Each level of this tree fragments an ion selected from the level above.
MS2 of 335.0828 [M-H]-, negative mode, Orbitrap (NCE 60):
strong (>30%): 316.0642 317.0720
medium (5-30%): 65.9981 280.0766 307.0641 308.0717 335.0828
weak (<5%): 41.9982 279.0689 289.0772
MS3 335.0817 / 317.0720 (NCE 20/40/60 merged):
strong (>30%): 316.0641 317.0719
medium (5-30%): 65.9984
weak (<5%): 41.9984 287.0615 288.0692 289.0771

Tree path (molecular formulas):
C22H11N2O2-, minus H2O gives C22H9N2O-
- Elemental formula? C22H12N2O2
- Elucidated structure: N#Cc1cc2ccccc2c(-c2c(O)c(C#N)cc3ccccc23)c1O
